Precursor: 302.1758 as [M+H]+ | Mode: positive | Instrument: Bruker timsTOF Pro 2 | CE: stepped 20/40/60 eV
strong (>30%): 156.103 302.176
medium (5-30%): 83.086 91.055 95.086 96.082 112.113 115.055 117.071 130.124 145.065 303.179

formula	C18H23NO3
smiles	o1c(C(C)C(=O)N2CCC(C)(CO)CC2)cc2ccccc12
